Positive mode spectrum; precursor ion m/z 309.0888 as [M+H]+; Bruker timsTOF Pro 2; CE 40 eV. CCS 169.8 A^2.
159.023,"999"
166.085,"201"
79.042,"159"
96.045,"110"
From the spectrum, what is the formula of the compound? C12H15F3N2O2S. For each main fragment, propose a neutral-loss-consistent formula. 159.023 C5H7N2O2S+. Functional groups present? sulfonamide; pyridine; trifluoromethyl. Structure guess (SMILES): O=S(=O)(NC1CCC(C(F)(F)F)CC1)c1cccnc1.
